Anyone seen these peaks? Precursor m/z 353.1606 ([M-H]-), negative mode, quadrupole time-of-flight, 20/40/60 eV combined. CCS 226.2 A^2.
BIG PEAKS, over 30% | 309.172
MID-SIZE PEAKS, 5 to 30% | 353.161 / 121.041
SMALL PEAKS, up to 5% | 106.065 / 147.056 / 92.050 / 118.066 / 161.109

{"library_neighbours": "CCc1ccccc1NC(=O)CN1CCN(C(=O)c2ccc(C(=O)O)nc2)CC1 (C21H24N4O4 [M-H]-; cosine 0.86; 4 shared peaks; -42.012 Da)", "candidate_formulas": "C19H22N4O3 (-3.7 ppm), C16H32Cl2N2S (+4.4 ppm), C14H22N6O5 (+7.6 ppm); 50 CHNOPSFCl formulas within 10 ppm", "formula": "C19H22N4O3", "fragments": "309.172 C18H21N4O-; 147.056 C8H7N2O-; 121.041 C6H5N2O-; 106.065 C7H8N-; 92.050 C6H6N-", "smiles": "O=C(O)c1ccc(C(=O)NCCN2CCN(c3ccccc3)CC2)nc1", "name": "6-{[2-(4-phenylpiperazin-1-yl)ethyl]carbamoyl}pyridine-3-carboxylic acid"}
